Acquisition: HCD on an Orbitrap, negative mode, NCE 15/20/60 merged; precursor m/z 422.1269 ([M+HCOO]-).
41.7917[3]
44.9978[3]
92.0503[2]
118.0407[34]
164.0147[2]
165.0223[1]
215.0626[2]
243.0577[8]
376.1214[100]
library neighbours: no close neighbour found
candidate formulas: C12H26ClF2N5S2 (+0.2 ppm), C20H16FN5O2 (-0.3 ppm), C12H20FN7O4S (+1.4 ppm), C23H23NS2 (+4.0 ppm); 52 CHNOPSFCl formulas within 5 ppm
formula: C20H16FN5O2
fragments: 376.1214 C20H15FN5O2-; 243.0577 C13H8FN2O2-; 118.0407 C6H4N3-
smiles: O=C(Cn1nnc2ccccc21)NCc1ccc(Oc2cccnc2)c(F)c1
